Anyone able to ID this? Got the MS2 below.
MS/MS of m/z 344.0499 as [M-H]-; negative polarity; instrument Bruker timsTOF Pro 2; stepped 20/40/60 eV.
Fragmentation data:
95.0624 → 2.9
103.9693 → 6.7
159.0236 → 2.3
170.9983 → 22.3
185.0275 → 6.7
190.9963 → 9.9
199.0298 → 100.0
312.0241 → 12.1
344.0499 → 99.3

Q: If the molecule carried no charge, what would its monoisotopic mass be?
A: 345.0565
Q: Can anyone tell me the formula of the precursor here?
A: C11H14N5O4S2-
Q: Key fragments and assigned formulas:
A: 312.0241 C10H10N5O3S2-
Q: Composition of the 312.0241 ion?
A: C10H10N5O3S2-
Q: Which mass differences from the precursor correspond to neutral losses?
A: CH4O (methanol) to 312.0241
Q: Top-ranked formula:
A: C11H15N5O4S2
Q: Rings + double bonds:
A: 7
Q: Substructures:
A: ester, methoxy, aniline nitrogen, sulfonamide, pyrazole
Q: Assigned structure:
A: CCn1cc(S(=O)(=O)Nc2nnc(CCC(=O)OC)s2)cn1
